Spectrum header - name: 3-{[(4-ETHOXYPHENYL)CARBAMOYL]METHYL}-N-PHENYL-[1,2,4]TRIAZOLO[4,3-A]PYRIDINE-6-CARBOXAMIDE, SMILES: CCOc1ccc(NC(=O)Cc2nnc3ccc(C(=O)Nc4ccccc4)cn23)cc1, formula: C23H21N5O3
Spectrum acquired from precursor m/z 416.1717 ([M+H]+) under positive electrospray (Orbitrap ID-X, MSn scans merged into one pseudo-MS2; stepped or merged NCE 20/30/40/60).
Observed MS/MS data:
> 30 %: m/z 279.088 [C15H11N4O2+] / 159.043 [C8H5N3O+] / 416.172 [C23H22N5O3+] / 398.161 [C23H20N5O2+] / 269.103 [C14H13N4O2+] / 138.091 [C8H12NO+]
5–30 %: m/z 149.058 / 105.045 / 224.082 / 76.031 [C6H4+] / 65.038 [C5H5+] / 131.048 [C7H5N3+]
